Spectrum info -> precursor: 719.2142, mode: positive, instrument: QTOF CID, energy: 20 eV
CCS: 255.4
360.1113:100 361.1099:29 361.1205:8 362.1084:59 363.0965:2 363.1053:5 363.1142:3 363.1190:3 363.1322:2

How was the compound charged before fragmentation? [2M+H]+
What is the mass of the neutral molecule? 359.1037
What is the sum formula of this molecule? C18H18ClN3O3
Elemental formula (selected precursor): C36H37Cl2N6O6+
Peak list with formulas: 360.1113 C18H19ClN3O3+
